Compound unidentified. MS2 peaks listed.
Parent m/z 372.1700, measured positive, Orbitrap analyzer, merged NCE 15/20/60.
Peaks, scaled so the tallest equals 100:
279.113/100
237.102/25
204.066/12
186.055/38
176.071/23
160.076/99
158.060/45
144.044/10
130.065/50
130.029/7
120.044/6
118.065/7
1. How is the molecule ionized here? [M+H]+
2. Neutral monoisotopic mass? 371.1634
3. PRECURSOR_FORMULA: C23H22N3O2+
4. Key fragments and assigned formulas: 279.113 C17H15N2O2+, 237.102 C15H13N2O+, 186.055 C11H8NO2+, 160.076 C10H10NO+, 158.060 C10H8NO+, 144.044 C9H6NO+, 130.065 C9H8N+, 118.065 C8H8N+
5. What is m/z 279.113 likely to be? C17H15N2O2+
6. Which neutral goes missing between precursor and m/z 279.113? C6H7N
7. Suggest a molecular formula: C23H21N3O2
8. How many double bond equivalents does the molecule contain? 15
9. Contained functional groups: amide, lactam, aniline nitrogen, benzene ring
10. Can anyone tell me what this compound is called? 2-(2-Methyl-4-oxo-3-phenyl-1,2,3,4-tetrahydro-2-quinazolinyl)-N-phenylacetamide
11. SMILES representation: CC1(CC(=O)Nc2ccccc2)Nc2ccccc2C(=O)N1c1ccccc1
